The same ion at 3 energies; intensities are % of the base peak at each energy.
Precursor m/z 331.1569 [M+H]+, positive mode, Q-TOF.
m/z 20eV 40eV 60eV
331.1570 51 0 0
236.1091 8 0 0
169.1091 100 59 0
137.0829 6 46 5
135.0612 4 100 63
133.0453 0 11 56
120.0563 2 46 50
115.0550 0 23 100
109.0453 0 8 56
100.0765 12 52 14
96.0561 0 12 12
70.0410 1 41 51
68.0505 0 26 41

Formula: C17H19FN4O2
Smiles: COC1CC(c2ncn[nH]2)N(C(=O)CC=Cc2ccccc2F)C1
